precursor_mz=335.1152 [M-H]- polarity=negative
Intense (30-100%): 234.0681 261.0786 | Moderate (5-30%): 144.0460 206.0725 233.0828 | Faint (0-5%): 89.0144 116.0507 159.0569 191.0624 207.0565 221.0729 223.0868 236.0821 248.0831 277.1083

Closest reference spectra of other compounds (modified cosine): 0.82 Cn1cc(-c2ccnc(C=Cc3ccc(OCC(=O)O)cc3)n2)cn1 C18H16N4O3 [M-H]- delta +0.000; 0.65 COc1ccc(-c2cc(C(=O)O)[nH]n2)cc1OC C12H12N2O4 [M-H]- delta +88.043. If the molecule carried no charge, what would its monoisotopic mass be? 336.1222. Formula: C18H16N4O3. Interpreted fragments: 261.0786 C15H9N4O-; 233.0828 C14H9N4-. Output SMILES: Cn1cc(-c2ccnc(C=Cc3cccc(OCC(=O)O)c3)n2)cn1. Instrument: Bruker timsTOF Pro 2. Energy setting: 60 eV. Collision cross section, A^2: 186.9.
